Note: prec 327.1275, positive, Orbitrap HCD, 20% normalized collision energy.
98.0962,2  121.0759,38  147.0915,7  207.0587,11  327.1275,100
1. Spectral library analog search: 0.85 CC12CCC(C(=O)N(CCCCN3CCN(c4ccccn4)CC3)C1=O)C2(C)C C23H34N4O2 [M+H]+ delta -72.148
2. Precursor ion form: [M+H]+
3. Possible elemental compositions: C17H24ClO2P (-0.1 ppm), C17H18N4OS (+0.3 ppm), C9H20ClFN8S (-0.6 ppm), C12H22O10 (-3.3 ppm), C14H16F2N4O3 (+3.6 ppm); 24 CHNOPSFCl formulas within 5 ppm
4. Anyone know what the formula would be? C17H18N4OS
5. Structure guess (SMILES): COc1ccc2sc(N3CCN(c4ccccn4)CC3)nc2c1
6. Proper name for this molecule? 5-methoxy-2-[4-(pyridin-2-yl)piperazin-1-yl]-1,3-benzothiazole
